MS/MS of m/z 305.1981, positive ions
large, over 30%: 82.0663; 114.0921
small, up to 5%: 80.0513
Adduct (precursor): [M+H]+. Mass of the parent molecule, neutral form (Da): 304.1899. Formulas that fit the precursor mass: C13H25FN4O3 (-0.8 ppm), C16H24N4O2 (+3.0 ppm), C15H29ClN2O2 (-3.1 ppm), C11H22F2N8 (-9.0 ppm); 13 CHNOPSFCl formulas within 10 ppm. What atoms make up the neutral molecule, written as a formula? C16H24N4O2. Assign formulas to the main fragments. 114.0921 C6H12NO+, 82.0663 C5H8N+. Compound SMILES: COC1CC(C(=O)N2CCN(c3ccccn3)CC2)N(C)C1. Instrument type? Bruker timsTOF Pro 2. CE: 40 eV. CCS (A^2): 172.9.
